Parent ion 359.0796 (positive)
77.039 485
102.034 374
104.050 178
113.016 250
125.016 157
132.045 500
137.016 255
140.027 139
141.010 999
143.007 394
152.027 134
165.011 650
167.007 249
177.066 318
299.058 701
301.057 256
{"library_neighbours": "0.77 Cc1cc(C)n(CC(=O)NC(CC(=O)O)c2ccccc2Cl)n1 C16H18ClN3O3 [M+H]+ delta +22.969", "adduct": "[M+H]+", "candidate_formulas": "C18H15ClN2O4 (+0.8 ppm), C11H21Cl2N4O3P (-1.4 ppm), C10H12FN8O4P (+5.6 ppm); 137 CHNOPSFCl formulas within 10 ppm", "formula": "C18H15ClN2O4", "diagnostic_ions": "125.016 = chlorobenzyl; 77.039 = phenyl", "groups": "carboxylic acid, amide, nitrile, benzene ring, aryl chloride", "smiles": "N#Cc1ccc(OCC(=O)NC(CC(=O)O)c2ccccc2Cl)cc1", "instrument": "Bruker timsTOF Pro 2", "collision_energy": "stepped 20/40/60 eV", "ccs": "182.6"}
